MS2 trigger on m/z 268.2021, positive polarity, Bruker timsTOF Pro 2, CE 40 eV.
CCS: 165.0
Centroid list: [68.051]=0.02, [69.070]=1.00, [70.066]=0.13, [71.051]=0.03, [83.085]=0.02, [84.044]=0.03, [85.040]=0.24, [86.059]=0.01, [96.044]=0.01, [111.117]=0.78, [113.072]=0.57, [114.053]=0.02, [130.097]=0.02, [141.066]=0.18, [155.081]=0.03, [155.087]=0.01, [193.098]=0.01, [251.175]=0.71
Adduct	[M+H]+
Formula	C14H25N3O2
Smiles	CC1(C(=O)NC2CCN(C(N)=O)C2)CCCCCC1
Name	3-(1-methylcycloheptaneamido)pyrrolidine-1-carboxamide
